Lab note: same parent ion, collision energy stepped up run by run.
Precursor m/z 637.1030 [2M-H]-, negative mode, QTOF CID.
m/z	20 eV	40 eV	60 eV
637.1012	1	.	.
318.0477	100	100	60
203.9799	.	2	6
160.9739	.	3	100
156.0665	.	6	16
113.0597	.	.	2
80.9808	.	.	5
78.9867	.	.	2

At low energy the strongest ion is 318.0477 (C12H16NO5S2-), but at high energy 160.9739 (C5H5O2S2-) outgrows it.
FRAGMENTS	318.0477 C12H16NO5S2-, 160.9739 C5H5O2S2-, 156.0665 C7H10NO3-
FORMULA	C12H17NO5S2
SMILES	CCCC(CNC(=O)c1ccc(S(C)(=O)=O)s1)C(=O)O
